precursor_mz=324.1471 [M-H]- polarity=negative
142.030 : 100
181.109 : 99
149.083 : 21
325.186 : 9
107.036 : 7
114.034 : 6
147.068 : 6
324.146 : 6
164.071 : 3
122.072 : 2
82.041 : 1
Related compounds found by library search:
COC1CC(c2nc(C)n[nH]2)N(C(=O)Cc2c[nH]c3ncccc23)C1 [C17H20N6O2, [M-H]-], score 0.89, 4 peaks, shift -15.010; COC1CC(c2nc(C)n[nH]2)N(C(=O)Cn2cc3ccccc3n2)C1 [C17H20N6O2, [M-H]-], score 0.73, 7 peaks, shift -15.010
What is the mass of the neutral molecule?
325.1539
Which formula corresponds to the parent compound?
C17H19N5O2
Rings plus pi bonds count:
11
Inferred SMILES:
COC1CC(c2nc(C)n[nH]2)N(C(=O)Cc2ccc(C#N)cc2)C1
Which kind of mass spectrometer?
Bruker timsTOF Pro 2
CE:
20/40/60 eV combined
Collision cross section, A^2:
187.7
